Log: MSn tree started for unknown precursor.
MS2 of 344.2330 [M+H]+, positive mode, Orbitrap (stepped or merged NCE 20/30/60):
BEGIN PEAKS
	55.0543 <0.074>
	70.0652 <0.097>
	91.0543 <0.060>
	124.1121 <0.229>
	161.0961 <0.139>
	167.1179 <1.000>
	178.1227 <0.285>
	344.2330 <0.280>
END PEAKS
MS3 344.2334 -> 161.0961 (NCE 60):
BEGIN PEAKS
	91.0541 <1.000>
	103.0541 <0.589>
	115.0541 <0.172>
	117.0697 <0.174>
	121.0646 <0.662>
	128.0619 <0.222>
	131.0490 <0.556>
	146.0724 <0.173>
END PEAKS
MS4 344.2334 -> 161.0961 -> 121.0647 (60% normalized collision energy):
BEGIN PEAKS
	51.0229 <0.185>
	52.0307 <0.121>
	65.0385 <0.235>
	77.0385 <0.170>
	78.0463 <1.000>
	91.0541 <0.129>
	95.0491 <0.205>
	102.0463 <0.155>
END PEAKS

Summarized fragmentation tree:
C20H30N3O2+ -(C9H17N3O)-> C11H13O+ -(C3H4)-> C8H9O+
Which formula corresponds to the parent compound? C20H29N3O2
Identify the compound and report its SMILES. COc1ccc(C2CCN(C(=O)NC3CCN(C4CC4)CC3)C2)cc1
